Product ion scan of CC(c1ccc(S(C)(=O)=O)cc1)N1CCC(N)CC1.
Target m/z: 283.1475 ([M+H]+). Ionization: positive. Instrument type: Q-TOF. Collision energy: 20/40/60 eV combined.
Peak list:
77.0395 = 19.3 (C6H5+), 84.0819 = 26.5 (C5H10N+), 91.0551 = 16.8 (C7H7+), 93.0707 = 11.1 (C7H9+), 101.1081 = 4.1 (C5H13N2+), 103.0554 = 21.8 (C8H7+), 121.0658 = 86.6, 183.0484 = 56.2 (C9H11O2S+), 266.1215 = 100.0 (C14H20NO2S+), 283.1479 = 77.3 (C14H23N2O2S+)
